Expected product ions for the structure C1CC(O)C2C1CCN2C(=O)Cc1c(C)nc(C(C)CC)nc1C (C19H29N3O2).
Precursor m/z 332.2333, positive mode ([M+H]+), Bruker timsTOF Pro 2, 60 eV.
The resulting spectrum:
94.0656 362
108.0810 151
135.0922 176
147.0922 168
148.0998 291
149.1079 999
150.1149 503
163.1234 396
175.0867 200
176.0945 200
177.1390 653
205.1340 304
CCS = 187.3
